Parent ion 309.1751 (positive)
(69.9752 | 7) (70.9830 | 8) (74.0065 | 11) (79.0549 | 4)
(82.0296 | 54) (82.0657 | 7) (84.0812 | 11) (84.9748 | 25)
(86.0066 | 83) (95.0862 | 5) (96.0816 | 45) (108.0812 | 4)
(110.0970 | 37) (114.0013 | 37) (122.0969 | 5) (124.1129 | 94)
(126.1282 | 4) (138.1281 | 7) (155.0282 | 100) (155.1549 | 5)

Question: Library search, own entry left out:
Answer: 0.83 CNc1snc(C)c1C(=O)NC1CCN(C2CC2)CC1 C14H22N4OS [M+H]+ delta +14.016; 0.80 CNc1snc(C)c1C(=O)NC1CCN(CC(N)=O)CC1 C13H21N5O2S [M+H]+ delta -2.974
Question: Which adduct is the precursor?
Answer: [M+H]+
Question: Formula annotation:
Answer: C15H24N4OS
Question: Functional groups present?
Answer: amide; tertiary amine; pyrrolidine
Question: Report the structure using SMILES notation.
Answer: CNc1snc(C)c1C(=O)N1CCCC1C1CCCN1C
Question: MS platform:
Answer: Bruker timsTOF Pro 2
Question: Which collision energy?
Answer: 60 eV
Question: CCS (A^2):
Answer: 171.4
